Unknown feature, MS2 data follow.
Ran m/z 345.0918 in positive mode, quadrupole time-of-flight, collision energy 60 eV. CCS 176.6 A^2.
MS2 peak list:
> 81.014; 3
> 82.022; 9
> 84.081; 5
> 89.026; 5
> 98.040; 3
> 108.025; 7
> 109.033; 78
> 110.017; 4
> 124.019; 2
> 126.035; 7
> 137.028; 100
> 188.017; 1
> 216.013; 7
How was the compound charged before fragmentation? [M+H]+
What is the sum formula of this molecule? C14H17FN2O5S
Proposed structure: CC1(C(=O)O)CCCN1C(=O)c1ccc(F)c(NS(C)(=O)=O)c1
